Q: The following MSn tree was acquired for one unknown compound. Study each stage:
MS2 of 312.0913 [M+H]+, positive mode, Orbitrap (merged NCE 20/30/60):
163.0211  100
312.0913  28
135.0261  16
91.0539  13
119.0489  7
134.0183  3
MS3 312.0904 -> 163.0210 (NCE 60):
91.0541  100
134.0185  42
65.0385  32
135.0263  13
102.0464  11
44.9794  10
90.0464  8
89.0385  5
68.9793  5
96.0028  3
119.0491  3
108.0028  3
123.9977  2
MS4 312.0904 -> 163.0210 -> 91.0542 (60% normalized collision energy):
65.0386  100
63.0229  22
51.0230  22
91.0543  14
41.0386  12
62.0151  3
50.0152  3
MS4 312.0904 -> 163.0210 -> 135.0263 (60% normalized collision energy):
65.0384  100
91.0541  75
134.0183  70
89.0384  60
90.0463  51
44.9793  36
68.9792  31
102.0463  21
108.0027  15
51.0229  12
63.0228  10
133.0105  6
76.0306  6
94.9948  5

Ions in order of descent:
C15H14N5OS+ -(C6H7N5)-> C9H7OS+ -(CO)-> C8H7S+
Q: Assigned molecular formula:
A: C15H13N5OS
Q: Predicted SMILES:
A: Cc1cc(NCc2cc(-c3ccco3)cs2)n2ncnc2n1
